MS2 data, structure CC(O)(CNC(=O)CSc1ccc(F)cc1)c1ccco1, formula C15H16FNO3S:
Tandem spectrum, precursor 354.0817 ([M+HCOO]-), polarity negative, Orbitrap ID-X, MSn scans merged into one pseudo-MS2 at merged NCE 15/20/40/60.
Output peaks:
41.9983:13[CNO-] 44.9977:23 90.9858:9 95.0302:12[C6H4F-] 127.0023:100[C6H4FS-] 141.0179:10[C7H6FS-] 240.0497:29[C11H11FNO2S-] 308.0759:56[C15H15FNO3S-]
